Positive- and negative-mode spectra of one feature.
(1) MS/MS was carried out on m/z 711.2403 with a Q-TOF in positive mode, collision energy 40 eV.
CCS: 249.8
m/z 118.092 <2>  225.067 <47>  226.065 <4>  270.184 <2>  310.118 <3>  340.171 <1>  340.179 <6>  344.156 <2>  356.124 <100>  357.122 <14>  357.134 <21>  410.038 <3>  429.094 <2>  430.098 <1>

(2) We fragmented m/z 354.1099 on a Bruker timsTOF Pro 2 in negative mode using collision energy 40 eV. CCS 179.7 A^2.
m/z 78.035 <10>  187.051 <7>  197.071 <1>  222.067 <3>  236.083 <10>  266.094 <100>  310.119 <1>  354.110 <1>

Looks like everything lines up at 355.1165 from 711.2403 as [2M+H]+; 355.1172 from 354.1099 as [M-H]- neutral.
{"formula": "C18H17N3O5", "fragments": "from the [M-H]- precursor, 266.094 C15H12N3O2-; 236.083 C14H10N3O-; 222.067 C13H8N3O-; 187.051 C10H7N2O2-; 78.035 C5H4N-", "smiles": "c1(C(=O)N2CCOC(C(=O)O)C2)cccc(NC(=O)c2cccnc2)c1"}
